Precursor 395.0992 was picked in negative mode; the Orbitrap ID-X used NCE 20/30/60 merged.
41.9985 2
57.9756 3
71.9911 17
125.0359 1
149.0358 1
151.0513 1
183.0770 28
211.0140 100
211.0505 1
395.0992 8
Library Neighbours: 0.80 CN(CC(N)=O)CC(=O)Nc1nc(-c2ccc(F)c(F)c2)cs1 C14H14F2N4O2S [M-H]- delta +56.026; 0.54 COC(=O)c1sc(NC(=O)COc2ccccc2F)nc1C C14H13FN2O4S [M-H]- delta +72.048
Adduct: [M-H]-
Formula: C17H18F2N4O3S
Smiles: COC1CC(C(N)=O)N(CC(=O)Nc2nc(-c3ccc(F)c(F)c3)cs2)C1
